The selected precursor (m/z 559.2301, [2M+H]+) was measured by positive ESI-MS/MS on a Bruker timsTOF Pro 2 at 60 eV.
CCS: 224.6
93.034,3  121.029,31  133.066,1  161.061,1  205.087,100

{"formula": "C14H17NO5", "precursor_ion": "C28H35N2O10+", "fragments": "205.087 C12H13O3+, 121.029 C7H5O2+", "groups": "carboxylic acid; amide; benzene ring", "name": "2-({3-[(oxolan-2-yl)methoxy]phenyl}formamido)acetic acid", "smiles": "O=C(O)CNC(=O)c1cccc(OCC2CCCO2)c1"}
